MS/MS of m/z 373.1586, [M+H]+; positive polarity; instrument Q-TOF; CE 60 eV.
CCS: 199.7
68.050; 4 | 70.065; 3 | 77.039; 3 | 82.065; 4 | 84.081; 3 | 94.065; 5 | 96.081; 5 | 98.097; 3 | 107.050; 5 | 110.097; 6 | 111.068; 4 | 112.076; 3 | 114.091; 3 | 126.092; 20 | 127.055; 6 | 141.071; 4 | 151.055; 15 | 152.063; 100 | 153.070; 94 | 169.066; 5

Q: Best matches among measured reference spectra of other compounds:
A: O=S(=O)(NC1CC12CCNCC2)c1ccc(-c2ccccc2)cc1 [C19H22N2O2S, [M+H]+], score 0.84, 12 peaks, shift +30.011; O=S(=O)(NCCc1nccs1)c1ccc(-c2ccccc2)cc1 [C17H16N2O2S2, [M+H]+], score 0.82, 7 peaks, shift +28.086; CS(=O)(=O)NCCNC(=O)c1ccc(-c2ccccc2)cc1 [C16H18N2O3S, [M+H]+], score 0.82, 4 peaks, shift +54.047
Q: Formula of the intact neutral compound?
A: C20H24N2O3S
Q: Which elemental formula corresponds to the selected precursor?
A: C20H25N2O3S+
Q: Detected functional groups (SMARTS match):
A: tertiary amine, sulfonamide, benzene ring, morpholine
Q: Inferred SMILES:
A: c1cccc(-c2ccc(S(=O)(=O)NCC3CN(C4CC4)CCO3)cc2)c1
